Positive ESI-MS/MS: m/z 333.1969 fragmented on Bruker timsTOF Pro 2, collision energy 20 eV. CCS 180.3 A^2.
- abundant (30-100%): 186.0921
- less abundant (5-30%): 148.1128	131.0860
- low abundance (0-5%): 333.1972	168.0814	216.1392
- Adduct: [M+H]+
- Monoisotopic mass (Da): 332.1889
- The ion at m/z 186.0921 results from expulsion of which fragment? C10H13N
- Molecular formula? C22H24N2O
- Functional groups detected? amide; benzene ring; indole
- Propose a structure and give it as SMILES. C(NC(=O)CCCc1c[nH]c2ccccc12)C1(c2ccccc2)CC1
